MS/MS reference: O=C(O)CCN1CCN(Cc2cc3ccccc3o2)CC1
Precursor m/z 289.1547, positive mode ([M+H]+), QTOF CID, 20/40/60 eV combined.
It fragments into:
{"mzs": [77.039, 103.054, 131.049, 157.098, 289.155], "intensities": [0.09, 0.07, 1.00, 0.02, 0.06], "assignment": ["C6H5+", "C8H7+", "C9H7O+", "C7H13N2O2+", "C16H21N2O3+"]}
CCS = 172.6
